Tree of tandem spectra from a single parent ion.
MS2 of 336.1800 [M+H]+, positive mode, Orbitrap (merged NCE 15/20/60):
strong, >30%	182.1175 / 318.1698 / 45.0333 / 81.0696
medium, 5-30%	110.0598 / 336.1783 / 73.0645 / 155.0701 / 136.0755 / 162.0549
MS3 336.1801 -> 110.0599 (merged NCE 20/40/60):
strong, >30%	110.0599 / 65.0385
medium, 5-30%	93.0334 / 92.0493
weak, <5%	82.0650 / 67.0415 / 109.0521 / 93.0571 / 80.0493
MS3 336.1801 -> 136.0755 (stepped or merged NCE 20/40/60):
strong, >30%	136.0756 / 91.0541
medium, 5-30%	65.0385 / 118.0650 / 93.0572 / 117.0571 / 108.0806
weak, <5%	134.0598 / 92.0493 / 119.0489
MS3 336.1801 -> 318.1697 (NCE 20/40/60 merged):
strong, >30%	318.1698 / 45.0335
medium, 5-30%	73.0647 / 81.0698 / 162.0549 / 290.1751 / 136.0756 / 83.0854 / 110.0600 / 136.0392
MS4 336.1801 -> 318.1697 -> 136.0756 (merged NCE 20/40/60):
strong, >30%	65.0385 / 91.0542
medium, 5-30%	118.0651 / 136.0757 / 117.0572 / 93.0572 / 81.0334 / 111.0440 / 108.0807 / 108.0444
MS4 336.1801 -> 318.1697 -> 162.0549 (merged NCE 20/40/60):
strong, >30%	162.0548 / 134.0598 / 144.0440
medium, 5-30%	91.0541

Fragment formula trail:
C18H26NO5+ -(C12H18O4)-> C6H8NO+
C18H26NO5+ -(C10H16O4)-> C8H10NO+
C18H26NO5+ -(H2O)-> C18H24NO4+ -(C10H14O3)-> C8H10NO+
C18H26NO5+ -(H2O)-> C18H24NO4+ -(C9H16O2)-> C9H8NO2+
Q: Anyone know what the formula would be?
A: C18H25NO5
Q: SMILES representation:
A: CCOCCOc1cccc(NC(=O)C2CCCCC2C(=O)O)c1
